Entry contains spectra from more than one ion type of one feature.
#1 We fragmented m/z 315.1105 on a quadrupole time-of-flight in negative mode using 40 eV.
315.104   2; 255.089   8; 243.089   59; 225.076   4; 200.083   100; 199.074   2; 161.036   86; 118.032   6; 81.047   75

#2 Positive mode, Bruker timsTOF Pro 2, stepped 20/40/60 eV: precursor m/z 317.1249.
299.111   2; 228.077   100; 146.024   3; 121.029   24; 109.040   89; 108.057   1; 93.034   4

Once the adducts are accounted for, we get 316.1178 from 315.1105 as [M-H]-, 316.1176 from 317.1249 as [M+H]+.
Best-fit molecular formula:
C15H16N4O4
What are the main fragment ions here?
from the [M-H]- precursor, 255.089 C13H11N4O2-; 243.089 C12H11N4O2-; 200.083 C11H10N3O-; 161.036 C8H5N2O2-; 81.047 C4H5N2-
SMILES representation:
Cn1nccc1C(=O)Nc1ccc(C(=O)NCCC(=O)O)cc1
